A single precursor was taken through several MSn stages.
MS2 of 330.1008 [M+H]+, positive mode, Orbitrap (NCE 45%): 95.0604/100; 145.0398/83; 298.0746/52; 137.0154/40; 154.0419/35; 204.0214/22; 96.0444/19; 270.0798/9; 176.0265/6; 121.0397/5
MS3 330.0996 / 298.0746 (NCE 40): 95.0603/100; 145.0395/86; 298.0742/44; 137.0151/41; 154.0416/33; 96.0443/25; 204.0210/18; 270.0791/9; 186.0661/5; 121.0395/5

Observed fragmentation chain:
C17H17ClN3O2+, minus CH4O gives C16H13ClN3O+
formula: C17H16ClN3O2
smiles: COC(CNc1cc(=O)n2ccccc2n1)c1ccccc1Cl
name: 2-{[2-(2-chlorophenyl)-2-methoxyethyl]amino}-4H-pyrido[1,2-a]pyrimidin-4-one
